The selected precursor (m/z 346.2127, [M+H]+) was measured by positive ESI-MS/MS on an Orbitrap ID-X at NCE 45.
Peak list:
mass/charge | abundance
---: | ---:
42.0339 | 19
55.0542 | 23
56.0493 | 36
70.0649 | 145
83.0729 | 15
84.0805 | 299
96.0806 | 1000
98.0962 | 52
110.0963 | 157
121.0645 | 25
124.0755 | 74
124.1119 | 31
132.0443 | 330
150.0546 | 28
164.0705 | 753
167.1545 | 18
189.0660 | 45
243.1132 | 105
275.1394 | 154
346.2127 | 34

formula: C19H27N3O3
smiles: COC(=O)c1ccccc1NC(=O)CN1CCC(N2CCCC2)CC1
name: methyl 2-({[4-(1-pyrrolidinyl)-1-piperidinyl]acetyl}amino)benzoate
